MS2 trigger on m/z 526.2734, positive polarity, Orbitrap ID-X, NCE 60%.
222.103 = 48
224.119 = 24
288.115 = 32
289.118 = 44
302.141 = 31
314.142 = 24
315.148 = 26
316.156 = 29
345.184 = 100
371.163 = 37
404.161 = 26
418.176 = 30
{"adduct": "[M+H]+", "formula": "C27H33F2N7O2"}
